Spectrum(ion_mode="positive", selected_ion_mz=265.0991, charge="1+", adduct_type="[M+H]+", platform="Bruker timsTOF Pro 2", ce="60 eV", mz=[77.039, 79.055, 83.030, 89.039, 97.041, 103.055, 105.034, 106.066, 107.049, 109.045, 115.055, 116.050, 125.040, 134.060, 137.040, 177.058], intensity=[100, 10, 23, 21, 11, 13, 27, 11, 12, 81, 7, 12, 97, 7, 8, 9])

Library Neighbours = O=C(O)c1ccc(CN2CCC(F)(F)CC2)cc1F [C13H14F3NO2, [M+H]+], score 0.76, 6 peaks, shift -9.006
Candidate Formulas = C10H14F2N2O4 (-1.3 ppm), C13H13FN2O3 (+3.0 ppm), C16H12N2O2 (+7.4 ppm), C8H13F5N2O2 (+8.0 ppm); 26 CHNOPSFCl formulas within 10 ppm
Formula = C13H13FN2O3
Fragments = 177.058 C10H8FNO+; 137.040 C8H6FO+; 134.060 C8H8NO+; 125.040 C7H6FO+; 109.045 C7H6F+; 107.049 C7H7O+; 105.034 C7H5O+; 83.030 C5H4F+
Smiles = O=C1NC2(CC2)C(=O)NC1Cc1ccc(O)c(F)c1
